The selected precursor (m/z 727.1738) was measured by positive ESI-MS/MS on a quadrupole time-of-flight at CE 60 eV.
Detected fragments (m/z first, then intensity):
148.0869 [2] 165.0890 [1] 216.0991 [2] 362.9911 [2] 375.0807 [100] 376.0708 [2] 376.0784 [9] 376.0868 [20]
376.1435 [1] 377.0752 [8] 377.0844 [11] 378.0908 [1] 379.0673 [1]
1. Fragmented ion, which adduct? [2M+Na]+
2. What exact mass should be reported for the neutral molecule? 352.0915
3. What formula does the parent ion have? C32H40N4NaO6S4+
4. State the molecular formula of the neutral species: C16H20N2O3S2
5. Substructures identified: ester; thioether; thiophene; pyrimidine
6. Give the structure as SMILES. c12sc3nc(CCC(C)C(=O)OCC)[nH]c(=O)c3c1CCCS2
